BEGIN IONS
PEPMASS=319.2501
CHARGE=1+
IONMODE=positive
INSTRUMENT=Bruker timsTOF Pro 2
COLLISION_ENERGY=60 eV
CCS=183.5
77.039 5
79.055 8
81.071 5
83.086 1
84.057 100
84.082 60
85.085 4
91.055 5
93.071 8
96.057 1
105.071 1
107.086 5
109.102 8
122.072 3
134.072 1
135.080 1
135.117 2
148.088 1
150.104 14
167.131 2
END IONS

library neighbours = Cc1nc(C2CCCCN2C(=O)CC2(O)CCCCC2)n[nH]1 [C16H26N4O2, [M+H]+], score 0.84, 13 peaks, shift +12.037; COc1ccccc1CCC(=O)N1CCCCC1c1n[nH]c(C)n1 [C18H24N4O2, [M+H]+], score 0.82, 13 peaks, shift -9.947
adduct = [M+H]+
formula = C18H30N4O
groups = amide, piperidine
smiles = Cc1nc(C2CCCCN2C(=O)CC(C)C2CCCCC2)n[nH]1
